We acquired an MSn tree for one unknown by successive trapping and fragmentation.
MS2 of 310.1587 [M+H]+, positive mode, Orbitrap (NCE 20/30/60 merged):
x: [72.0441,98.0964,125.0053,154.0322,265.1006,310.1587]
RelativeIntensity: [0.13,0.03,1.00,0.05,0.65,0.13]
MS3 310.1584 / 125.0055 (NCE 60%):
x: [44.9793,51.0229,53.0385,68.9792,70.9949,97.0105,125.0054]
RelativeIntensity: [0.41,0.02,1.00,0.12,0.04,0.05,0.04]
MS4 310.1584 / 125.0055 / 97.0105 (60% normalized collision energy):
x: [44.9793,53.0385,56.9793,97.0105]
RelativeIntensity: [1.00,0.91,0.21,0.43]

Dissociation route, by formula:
C15H24N3O2S+, minus C9H19N3O gives C6H5OS+, minus CO gives C5H5S+
Question: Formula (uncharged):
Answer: C15H23N3O2S
Question: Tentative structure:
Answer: Cc1csc(C(=O)NCC2CCN(C(=O)N(C)C)CC2)c1
